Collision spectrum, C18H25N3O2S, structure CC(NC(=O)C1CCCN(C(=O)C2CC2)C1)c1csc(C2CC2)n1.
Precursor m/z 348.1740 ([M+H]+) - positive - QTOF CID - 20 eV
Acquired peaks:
ABUNDANT: 152.054 [C8H10NS+]	348.175 [C18H26N3O2S+]
LESS ABUNDANT: 169.080 [C8H13N2S+]	180.103 [C10H14NO2+]	197.129 [C10H17N2O2+]
LOW ABUNDANCE: 154.050	195.059 [C9H11N2OS+]
